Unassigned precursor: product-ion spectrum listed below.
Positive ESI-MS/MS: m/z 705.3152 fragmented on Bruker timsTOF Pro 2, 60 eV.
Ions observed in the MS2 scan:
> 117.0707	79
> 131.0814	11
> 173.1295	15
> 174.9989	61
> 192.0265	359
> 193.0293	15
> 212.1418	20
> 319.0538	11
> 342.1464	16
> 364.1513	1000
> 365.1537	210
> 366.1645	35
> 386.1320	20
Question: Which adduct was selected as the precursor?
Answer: [2M+Na]+
Question: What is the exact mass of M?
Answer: 341.1627
Question: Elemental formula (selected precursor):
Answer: C40H46N2NaO8+
Question: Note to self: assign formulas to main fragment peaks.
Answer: 364.1513 C20H23NNaO4+; 192.0265 C7H7NNaO4+; 117.0707 C9H9+
Question: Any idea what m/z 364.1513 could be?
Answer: C20H23NNaO4+
Question: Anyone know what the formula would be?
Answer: C20H23NO4
Question: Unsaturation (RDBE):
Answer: 10
Question: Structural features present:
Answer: carboxylic acid, amide, benzene ring, furan
Question: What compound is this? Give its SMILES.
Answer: CC(C)C1CCc2ccccc2C1NC(=O)c1ccoc1CC(=O)O
Question: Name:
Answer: 2-(3-{[2-(propan-2-yl)-1,2,3,4-tetrahydronaphthalen-1-yl]carbamoyl}furan-2-yl)acetic acid
